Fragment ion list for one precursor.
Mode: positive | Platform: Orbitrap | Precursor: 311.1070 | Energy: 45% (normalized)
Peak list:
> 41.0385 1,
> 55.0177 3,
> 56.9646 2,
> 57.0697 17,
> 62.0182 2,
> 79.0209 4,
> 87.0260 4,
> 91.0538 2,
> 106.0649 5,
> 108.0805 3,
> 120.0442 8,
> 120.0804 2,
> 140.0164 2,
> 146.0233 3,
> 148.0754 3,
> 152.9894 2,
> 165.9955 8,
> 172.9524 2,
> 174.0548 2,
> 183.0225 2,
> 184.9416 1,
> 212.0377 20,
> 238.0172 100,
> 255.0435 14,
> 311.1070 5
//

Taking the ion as [M+H]+, the neutral mass is 311.1070 - 1.0073 = 310.0997 Da.
27 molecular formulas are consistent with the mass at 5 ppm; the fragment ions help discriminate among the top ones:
C14H16ClFN4O +0.2 ppm, 86%
C13H16FN4O2P +0.8 ppm, 92%
C12H12F2N6O2 +2.4 ppm, 87%
C14H18N2O4S +3.2 ppm, 97%
C17H15ClN4 +3.9 ppm, 83%
With C14H18N2O4S, the peak at m/z 79.0209 becomes C2H7OS+; with C13H16FN4O2P it stays unassigned.
The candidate C14H18N2O4S wins on explained fragment intensity; error +3.2 ppm, RDBE 7.
Fragment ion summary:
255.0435 C10H11N2O4S+, loss of butene (C4H8)
238.0172 C10H8NO4S+, loss of C4H11N
212.0377 C9H10NO3S+, loss of C5H9NO
165.9955 C7H4NO2S+, loss of C7H15NO2
120.0442 C7H6NO+, loss of C7H13NO3S
106.0649 C7H8N+, loss of C7H11NO4S
79.0209 C2H7OS+, loss of C12H12N2O3
57.0697 C4H9+, loss of C10H10N2O4S; butyl cation
55.0177 C3H3O+, loss of C11H16N2O3S
Possible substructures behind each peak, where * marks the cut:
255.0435 *NC(=O)c1cccc(N2C(=O)CCS2(=O)=O)c1
238.0172 *C(=O)c1cccc(N2C(=O)CCS2(=O)=O)c1
212.0377 *c1cccc(N2C(=O)CCS2(=O)=O)c1
120.0442 *NC(=O)c1cccc(*)c1
Candidate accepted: C1CS(=O)(=O)N(c2cccc(C(=O)NCC(C)C)c2)C1=O, C14H18N2O4S.
